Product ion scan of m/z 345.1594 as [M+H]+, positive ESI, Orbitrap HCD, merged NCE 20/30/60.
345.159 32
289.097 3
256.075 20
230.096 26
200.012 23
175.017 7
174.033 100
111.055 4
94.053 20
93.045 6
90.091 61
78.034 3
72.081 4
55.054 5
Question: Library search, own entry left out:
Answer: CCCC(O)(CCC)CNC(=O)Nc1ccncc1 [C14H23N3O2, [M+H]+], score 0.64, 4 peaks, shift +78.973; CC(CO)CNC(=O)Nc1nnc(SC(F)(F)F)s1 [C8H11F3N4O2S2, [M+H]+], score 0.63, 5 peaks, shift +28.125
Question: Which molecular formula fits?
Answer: C14H24N4O4S
Question: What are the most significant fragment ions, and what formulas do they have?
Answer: 256.075 C10H14N3O3S+; 230.096 C9H16N3O2S+; 200.012 C6H6N3O3S+; 174.033 C5H8N3O2S+; 94.053 C5H6N2+; 93.045 C5H5N2+; 90.091 C4H12NO+; 55.054 C4H7+
Question: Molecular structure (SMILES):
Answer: CCC(CO)NC(=O)Nc1ccc(S(=O)(=O)NC(C)(C)C)cn1
